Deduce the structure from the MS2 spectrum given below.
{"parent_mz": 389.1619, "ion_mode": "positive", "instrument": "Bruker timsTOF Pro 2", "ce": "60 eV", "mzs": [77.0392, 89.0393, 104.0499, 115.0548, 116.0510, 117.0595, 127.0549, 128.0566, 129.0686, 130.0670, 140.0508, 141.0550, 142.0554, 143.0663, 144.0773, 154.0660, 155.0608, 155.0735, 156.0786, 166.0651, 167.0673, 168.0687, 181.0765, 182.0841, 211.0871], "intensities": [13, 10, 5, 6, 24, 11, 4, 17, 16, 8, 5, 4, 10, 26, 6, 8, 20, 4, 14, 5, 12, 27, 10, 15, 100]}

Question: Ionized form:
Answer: [M+H]+
Question: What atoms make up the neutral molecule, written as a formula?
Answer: C22H20N4O3
Question: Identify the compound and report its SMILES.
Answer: NC(=O)C1CN(C(=O)c2cc(C3CC3)nn2-c2ccccc2)c2ccccc2O1
